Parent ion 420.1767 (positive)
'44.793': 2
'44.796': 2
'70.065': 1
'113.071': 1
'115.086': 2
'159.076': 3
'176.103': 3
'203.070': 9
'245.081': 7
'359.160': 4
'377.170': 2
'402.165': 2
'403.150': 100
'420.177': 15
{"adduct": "[M+H]+", "formula": "C20H25N3O7", "neutral_losses": "H3N (ammonia) to 403.150", "rdbe": "10", "groups": "carboxylic acid; amide; methoxy; urea; benzene ring", "smiles": "C(N)(=O)NCCCC(NC(=O)CCc1cc2c(C)cc(=O)oc2cc1OC)C(=O)O", "name": "EiM08-08815", "instrument": "Orbitrap ID-X", "collision_energy": "15% (normalized)"}
